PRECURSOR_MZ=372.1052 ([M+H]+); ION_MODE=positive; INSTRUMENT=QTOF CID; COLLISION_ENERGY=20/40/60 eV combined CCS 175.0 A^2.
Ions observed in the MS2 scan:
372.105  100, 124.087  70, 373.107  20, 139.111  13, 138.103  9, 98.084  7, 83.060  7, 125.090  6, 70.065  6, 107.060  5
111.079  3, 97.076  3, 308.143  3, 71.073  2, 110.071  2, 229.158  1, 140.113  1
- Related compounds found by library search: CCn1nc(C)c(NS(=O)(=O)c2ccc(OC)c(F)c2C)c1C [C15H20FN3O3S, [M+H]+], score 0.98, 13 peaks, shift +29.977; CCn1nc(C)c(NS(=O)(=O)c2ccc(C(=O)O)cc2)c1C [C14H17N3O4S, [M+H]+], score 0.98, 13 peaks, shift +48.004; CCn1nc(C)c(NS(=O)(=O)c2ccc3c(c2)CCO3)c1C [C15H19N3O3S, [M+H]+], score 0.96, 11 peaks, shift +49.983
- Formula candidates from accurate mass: C8H18F4N5O5P (-0.7 ppm), C15H21N3O4S2 (+1.6 ppm), C18H20F3NS2 (-2.7 ppm), C10H13F4N7O4 (+3.8 ppm); 122 CHNOPSFCl formulas within 10 ppm
- Provide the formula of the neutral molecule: C15H21N3O4S2
- What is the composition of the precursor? C15H22N3O4S2+
- Main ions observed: 138.103 C7H12N3+; 124.087 C6H10N3+; 107.060 C6H7N2+
- Best-matching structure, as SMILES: c1(C)nn(CC)c(C)c1NS(=O)(=O)c1cc(S(C)(=O)=O)ccc1C
- Compound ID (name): N-(1-ethyl-3,5-dimethyl-1H-pyrazol-4-yl)-5-methanesulfonyl-2-methylbenzene-1-sulfonamide
